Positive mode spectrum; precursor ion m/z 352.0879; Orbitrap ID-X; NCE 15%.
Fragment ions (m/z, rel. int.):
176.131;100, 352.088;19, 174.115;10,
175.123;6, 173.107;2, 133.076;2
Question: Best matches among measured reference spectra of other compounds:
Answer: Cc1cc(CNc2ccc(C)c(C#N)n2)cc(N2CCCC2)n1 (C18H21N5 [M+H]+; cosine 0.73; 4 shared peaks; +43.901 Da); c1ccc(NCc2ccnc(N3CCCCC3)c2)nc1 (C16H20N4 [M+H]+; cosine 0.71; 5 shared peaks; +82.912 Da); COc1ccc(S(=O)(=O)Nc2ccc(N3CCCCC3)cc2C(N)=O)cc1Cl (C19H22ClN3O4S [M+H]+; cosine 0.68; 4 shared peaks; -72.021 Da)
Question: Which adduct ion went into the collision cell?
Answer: [M+H]+
Question: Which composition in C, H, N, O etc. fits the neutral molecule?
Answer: C16H18ClN3O2S
Question: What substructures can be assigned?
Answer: aniline nitrogen, sulfonamide, benzene ring, pyridine, aryl chloride
Question: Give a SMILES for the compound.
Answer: C1C(C)CN(C)c2ccccc2N1S(=O)(=O)c1cncc(Cl)c1
